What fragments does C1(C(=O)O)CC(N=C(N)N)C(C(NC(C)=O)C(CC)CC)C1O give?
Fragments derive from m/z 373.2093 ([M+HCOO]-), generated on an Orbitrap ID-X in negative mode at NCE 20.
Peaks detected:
s over 30%:
327.2021
m 5 to 30%:
285.1808 268.1543
w up to 5%:
58.0293 309.1910 250.1543 165.1275
